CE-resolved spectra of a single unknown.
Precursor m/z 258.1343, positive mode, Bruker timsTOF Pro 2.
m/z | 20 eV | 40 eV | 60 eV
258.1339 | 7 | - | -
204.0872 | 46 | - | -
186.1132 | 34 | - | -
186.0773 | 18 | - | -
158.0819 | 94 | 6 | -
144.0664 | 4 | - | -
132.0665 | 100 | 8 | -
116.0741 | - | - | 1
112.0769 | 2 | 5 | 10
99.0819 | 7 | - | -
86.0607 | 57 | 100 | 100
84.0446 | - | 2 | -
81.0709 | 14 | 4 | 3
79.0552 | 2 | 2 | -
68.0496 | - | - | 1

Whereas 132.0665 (C5H10NO3+) is the most intense fragment under gentle conditions, 86.0607 (C4H8NO+) prevails under harsh ones.
1. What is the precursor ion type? [M+H]+
2. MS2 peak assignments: 204.0872 C8H14NO5+; 186.1132 C9H16NO3+; 186.0773 C8H12NO4+; 158.0819 C7H12NO3+; 132.0665 C5H10NO3+; 112.0769 C6H10NO+; 86.0607 C4H8NO+; 81.0709 C6H9+
3. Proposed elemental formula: C12H19NO5
4. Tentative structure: CC(OCC1CC1)C(=O)N1CCOCC1C(=O)O
